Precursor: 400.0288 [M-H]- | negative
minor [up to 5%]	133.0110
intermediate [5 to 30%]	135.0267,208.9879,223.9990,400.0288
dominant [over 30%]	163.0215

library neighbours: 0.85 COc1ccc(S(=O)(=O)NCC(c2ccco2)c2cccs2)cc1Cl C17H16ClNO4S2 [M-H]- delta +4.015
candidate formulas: C11H17Cl2F4N3O2S (+1.5 ppm), C17H14F3NO3S2 (-1.6 ppm), C19H9F2NO7 (+3.4 ppm), C12H17FNO9PS (+3.8 ppm); 108 CHNOPSFCl formulas within 5 ppm
formula: C17H14F3NO3S2
precursor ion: C17H13F3NO3S2-
groups: sulfonamide, benzene ring, furan, thiophene, trifluoromethyl
name: N-[2-(furan-2-yl)-2-(thiophen-3-yl)ethyl]-3-(trifluoromethyl)benzene-1-sulfonamide
smiles: O=S(=O)(NCC(c1ccsc1)c1ccco1)c1cccc(C(F)(F)F)c1
instrument: Orbitrap ID-X
collision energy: NCE 30%
